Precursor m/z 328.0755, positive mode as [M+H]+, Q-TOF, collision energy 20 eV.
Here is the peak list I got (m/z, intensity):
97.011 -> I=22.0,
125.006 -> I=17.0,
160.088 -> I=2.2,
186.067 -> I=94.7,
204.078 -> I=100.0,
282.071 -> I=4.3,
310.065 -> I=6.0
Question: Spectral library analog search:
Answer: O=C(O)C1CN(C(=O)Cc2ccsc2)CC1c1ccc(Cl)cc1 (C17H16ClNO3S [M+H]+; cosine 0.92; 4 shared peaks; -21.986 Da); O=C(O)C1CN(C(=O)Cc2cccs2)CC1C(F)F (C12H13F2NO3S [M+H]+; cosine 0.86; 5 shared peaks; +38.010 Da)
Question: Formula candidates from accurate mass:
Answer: C9H13N9OS2 (-0.7 ppm), C16H13N3O3S (+1.4 ppm), C12H17F3NO2PS (+3.8 ppm), C12H12F2N5O2P (-4.4 ppm); 75 CHNOPSFCl formulas within 10 ppm
Question: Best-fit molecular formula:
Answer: C16H13N3O3S
Question: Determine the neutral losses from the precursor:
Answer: H2O (water) to 310.065, CH2O2 (formic acid (or H2O + CO)) to 282.071
Question: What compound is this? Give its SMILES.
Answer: O=C(Cc1cccs1)Nc1ccccc1-n1ccc(C(=O)O)n1
